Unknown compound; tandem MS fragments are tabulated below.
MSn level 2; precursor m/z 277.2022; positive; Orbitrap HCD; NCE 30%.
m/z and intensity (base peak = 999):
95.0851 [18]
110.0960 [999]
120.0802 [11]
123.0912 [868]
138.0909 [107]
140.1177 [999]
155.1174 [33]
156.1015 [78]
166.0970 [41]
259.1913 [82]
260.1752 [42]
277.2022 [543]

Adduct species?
[M+H]+
From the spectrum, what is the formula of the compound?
C15H24N4O
In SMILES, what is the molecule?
Cc1cc(CCNC(=O)C23CCCC2NCC3)nn1C
